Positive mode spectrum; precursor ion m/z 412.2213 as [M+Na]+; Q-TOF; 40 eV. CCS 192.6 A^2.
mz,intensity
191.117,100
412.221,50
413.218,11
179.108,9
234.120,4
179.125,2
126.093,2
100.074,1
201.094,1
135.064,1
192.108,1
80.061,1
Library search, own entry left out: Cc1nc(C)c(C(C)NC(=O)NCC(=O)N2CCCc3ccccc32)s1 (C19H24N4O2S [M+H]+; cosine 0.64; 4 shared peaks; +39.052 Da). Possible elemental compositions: C21H31N3O4 (+1.6 ppm), C21H32ClN5 (-6.5 ppm), C16H29F2N7O2 (-7.7 ppm); 41 CHNOPSFCl formulas within 10 ppm. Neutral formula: C21H31N3O4. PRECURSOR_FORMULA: C21H31N3NaO4+. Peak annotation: 234.120 C10H17N3NaO2+, 191.117 C9H16N2NaO+, 179.108 C11H15O2+. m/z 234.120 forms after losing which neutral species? C11H14O2. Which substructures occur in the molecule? lactam, methoxy, urea, benzene ring, piperidine. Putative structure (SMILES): COc1ccc(C(C)NC(=O)N2CCC(N3CCCC3=O)CC2)c(C)c1OC.
